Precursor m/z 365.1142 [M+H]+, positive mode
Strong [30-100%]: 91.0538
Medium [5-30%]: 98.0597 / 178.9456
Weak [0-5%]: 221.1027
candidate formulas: C15H19F3N2O3S (+0.2 ppm), C9H20F3N6O2PS (+3.0 ppm), C16H20F3O4P (+4.9 ppm); 64 CHNOPSFCl formulas within 5 ppm
formula: C15H19F3N2O3S
rdbe: 6
smiles: O=C(CCC(F)(F)F)N1CCN(S(=O)(=O)Cc2ccccc2)CC1
instrument: Orbitrap ID-X
collision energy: NCE 30
